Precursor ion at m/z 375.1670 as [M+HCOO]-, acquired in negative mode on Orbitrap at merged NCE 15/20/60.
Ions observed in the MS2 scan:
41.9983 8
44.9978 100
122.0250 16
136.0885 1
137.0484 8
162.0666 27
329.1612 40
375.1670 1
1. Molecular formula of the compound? C17H22N4O3
2. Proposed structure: CCOc1ccc(NC(=O)NC2CCc3[nH]ncc3C2)cc1OC
